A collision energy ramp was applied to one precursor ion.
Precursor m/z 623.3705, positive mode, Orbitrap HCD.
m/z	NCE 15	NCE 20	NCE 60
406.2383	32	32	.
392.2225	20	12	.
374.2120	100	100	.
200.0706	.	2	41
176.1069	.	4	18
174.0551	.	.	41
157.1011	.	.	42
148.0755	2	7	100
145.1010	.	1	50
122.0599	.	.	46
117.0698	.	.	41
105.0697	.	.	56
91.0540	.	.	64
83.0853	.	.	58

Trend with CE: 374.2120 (C25H28NO2+) dominant early, 148.0755 (C9H10NO+) dominant late.
adduct	[M+H]+
fragments	406.2383 C26H32NO3+, 392.2225 C25H30NO3+, 374.2120 C25H28NO2+, 148.0755 C9H10NO+, 122.0599 C7H8NO+, 91.0540 C7H7+, 83.0853 C6H11+
formula	C36H50N2O7
np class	Polyketides / Macrolides / Ansa macrolides
smiles	COC1C=CC=CC=CCC(OC(=O)C(C)NC(=O)C2CCCCC2)C(C)C(O)C(C)=CCCc2cc(O)cc(c2)NC(=O)C1
name	Trienomycin A
main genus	Streptomyces
